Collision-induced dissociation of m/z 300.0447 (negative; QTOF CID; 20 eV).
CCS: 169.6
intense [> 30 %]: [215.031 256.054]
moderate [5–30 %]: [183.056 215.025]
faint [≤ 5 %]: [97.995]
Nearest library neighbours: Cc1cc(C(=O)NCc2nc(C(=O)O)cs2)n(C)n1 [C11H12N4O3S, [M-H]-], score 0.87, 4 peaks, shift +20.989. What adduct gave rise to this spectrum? [M-H]-. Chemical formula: C14H11N3O3S. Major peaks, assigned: 256.054 C13H10N3OS-. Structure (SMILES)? O=C(NCc1nc(C(=O)O)cs1)c1cc2ccccn2c1.
